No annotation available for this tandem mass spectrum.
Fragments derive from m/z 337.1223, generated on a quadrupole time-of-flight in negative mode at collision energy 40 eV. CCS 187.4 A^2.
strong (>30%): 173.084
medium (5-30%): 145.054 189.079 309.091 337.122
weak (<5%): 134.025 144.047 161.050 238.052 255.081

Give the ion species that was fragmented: [M-H]-. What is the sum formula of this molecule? C16H22N2O4S. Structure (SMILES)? O=C(Nc1ccc(S(=O)(=O)N2CCCC(O)C2)cc1)C1CCC1.
